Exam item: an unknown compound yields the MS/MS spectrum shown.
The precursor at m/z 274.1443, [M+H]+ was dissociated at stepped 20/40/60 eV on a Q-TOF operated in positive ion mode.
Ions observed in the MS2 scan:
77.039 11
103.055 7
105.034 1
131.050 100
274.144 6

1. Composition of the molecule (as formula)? C16H19NO3
2. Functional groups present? carboxylic acid; tertiary amine; benzene ring; piperidine; furan
3. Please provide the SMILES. CC1(C(=O)O)CCN(Cc2cc3ccccc3o2)CC1
